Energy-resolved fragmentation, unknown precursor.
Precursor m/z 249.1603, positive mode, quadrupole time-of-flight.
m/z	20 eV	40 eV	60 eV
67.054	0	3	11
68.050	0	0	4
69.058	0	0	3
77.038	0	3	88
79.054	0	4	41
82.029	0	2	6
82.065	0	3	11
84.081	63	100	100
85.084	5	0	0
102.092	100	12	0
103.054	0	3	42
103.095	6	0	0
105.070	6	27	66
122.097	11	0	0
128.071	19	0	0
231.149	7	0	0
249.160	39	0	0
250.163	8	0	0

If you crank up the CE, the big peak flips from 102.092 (C5H12NO+) to 84.081 (C5H10N+).
Which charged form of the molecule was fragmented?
[M+H]+
Assign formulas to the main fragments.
128.071 C6H10NO2+; 122.097 C8H12N+; 105.070 C8H9+; 103.054 C8H7+; 102.092 C5H12NO+; 84.081 C5H10N+; 82.065 C5H8N+; 79.054 C6H7+
Give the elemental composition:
C14H20N2O2
Molecular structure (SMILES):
O=C(NCCc1ccccc1)N1CCCC(O)C1
Give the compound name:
3-hydroxy-N-(2-phenylethyl)piperidine-1-carboxamide
